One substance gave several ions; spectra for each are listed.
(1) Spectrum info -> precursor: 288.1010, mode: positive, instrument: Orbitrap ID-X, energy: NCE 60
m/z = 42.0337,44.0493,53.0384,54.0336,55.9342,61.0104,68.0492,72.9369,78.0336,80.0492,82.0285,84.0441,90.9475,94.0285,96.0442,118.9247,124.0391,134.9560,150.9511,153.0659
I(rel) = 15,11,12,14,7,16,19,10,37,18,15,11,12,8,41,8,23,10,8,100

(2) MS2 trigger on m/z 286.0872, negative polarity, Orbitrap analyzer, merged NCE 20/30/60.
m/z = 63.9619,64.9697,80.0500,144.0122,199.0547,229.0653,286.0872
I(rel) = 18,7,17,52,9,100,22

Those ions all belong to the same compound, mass 287.0937 from 288.1010 as [M+H]+, 287.0945 from 286.0872 as [M-H]-.
Formula	C11H17N3O4S
Fragments	from the [M-H]- precursor, 229.0653 C9H13N2O3S-; 199.0547 C8H11N2O2S-; 144.0122 C5H6NO2S-; 80.0500 C5H6N-; 63.9619 O2S-
Smiles	CNC(=O)c1cc(S(=O)(=O)N2CC(CO)C2)cn1C
